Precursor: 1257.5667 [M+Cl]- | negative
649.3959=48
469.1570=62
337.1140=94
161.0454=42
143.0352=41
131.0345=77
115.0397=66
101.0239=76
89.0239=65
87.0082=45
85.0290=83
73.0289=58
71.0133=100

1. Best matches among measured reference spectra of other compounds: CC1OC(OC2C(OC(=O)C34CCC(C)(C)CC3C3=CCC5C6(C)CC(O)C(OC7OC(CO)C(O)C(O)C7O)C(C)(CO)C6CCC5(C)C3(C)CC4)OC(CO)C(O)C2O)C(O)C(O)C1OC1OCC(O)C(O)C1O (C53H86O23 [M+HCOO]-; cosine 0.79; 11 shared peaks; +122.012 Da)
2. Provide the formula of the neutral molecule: C58H94O27
3. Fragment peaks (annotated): 337.1140 C13H21O10-; 131.0345 C5H7O4-; 101.0239 C4H5O3-; 85.0290 C4H5O2-; 71.0133 C3H3O2-
4. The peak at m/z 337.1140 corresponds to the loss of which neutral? C45H73ClO17
5. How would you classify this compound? Prenol lipids
6. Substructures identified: ester; alcohol; glycoside
7. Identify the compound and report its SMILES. CC1OC(OC2C(OC(=O)C34CCC(C)(C)CC3C3=CCC5C6(C)CC(O)C(OC7OC(CO)C(O)C(O)C7O)C(C)(CO)C6CCC5(C)C3(C)CC4)OC(CO)C(O)C2O)C(O)C(OC2OCC(O)(CO)C2O)C1OC1OCC(O)C(O)C1O
8. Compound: Polygalasaponin V
9. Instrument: Orbitrap ID-X
10. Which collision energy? stepped or merged NCE 20/30/60
